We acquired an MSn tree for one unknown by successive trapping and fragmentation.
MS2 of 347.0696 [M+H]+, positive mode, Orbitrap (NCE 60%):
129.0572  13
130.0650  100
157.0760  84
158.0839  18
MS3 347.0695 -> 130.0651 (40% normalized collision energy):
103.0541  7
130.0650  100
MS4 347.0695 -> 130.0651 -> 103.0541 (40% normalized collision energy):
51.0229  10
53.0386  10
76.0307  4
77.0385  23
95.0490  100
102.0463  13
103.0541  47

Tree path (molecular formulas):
C16H15N2O5S+ -(C7H7NO5S)-> C9H8N+ -(CHN)-> C8H7+
{"formula": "C16H14N2O5S", "smiles": "Cc1oc(C(=O)O)cc1S(=O)(=O)N(C)c1cccc2cccnc12"}
